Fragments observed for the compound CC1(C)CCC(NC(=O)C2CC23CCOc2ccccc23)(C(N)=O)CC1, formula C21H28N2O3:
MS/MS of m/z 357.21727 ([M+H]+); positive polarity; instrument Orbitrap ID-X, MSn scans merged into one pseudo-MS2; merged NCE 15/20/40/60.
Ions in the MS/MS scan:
126.12756 100
312.19591 82
187.07532 69
340.19077 42
159.08028 27
141.06976 22
115.05417 18
131.08536 18
144.05685 17
169.06473 12
91.05412 7
109.10105 6
